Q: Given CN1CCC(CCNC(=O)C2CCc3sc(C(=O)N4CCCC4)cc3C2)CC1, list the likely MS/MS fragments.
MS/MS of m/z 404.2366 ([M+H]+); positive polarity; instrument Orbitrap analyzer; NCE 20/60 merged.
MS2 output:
{124.1118, 7} (C8H14N+) / {126.1274, 10} (C8H16N+) / {137.0416, 7} (C8H9S+) / {141.1383, 9} (C8H17N2+) / {165.0367, 7} (C9H9OS+) / {234.0946, 6} (C13H16NOS+) / {333.1628, 26} (C18H25N2O2S+) / {404.2362, 100} (C22H34N3O2S+)
